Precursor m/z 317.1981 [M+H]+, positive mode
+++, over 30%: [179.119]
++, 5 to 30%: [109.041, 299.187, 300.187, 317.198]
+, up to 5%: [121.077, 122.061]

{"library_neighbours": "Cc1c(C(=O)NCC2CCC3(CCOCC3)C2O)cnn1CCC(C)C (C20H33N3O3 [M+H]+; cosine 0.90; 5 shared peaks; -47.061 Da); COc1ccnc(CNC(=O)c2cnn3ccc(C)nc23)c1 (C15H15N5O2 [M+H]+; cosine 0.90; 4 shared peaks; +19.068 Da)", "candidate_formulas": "C9H26ClFN8O (+1.9 ppm), C17H24N4O2 (+2.8 ppm), C16H29ClN2O2 (-2.9 ppm), C10H21FN10O (+7.7 ppm); 19 CHNOPSFCl formulas within 10 ppm", "formula": "C17H24N4O2", "precursor_ion": "C17H25N4O2+", "fragments": "299.187 C17H23N4O+, 179.119 C10H15N2O+, 121.077 C7H9N2+, 109.041 C5H5N2O+", "neutral_losses": "H2O (water) to 299.187", "rdbe": "8", "name": "N-[2-hydroxy-1-(pyridin-2-yl)ethyl]-5-methyl-1-(pentan-3-yl)-1H-pyrazole-4-carboxamide", "smiles": "CCC(CC)n1ncc(C(=O)NC(CO)c2ccccn2)c1C", "instrument": "Bruker timsTOF Pro 2", "collision_energy": "20 eV", "ccs": "181.6"}
